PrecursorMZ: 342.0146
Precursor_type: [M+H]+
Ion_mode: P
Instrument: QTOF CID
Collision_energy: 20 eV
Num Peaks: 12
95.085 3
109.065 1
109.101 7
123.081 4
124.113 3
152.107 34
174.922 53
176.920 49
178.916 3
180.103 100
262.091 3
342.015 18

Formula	C14H16BrNO2S
Smiles	O=C1CC2(CCCCC2)C(=O)N1Cc1csc(Br)c1
